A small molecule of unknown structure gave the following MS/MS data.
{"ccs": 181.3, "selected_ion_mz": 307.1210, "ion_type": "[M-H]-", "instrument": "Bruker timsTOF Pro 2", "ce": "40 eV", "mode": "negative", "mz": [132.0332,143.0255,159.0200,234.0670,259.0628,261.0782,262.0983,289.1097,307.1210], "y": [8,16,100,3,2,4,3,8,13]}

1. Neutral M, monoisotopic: 308.1273
2. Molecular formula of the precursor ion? C17H15N4O2-
3. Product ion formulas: 159.0200 C8H3N2O2-, 143.0255 C8H3N2O-, 132.0332 C7H4N2O-
4. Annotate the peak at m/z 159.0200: C8H3N2O2-
5. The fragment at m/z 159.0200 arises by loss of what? C9H12N2
6. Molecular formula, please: C17H16N4O2
7. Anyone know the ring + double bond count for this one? 12
8. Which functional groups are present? amide; phenol; nitrile; benzene ring; pyridine; pyrrolidine
9. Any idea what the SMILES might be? N#Cc1ccc(O)c(NC(=O)c2ccc(N3CCCC3)nc2)c1
